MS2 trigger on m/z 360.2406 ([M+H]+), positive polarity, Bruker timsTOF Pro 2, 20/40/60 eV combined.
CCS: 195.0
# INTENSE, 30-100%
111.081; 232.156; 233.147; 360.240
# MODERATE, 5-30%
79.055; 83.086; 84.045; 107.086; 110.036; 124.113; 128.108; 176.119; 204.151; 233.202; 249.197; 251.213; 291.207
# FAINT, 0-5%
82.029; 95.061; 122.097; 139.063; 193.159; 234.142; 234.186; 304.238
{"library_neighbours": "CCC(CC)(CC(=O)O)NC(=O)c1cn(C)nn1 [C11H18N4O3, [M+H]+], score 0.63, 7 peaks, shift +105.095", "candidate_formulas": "C19H29N5O2 (+3.3 ppm), C16H33ClF3N3 (+5.0 ppm), C14H30ClN9 (+5.7 ppm), C14H29F4N5O (+7.0 ppm); 18 CHNOPSFCl formulas within 10 ppm", "formula": "C19H29N5O2", "smiles": "C1C(CNC(=O)C2(C(C)C)CC2)N(C(=O)c2cn(C)nn2)CC12CCC2"}
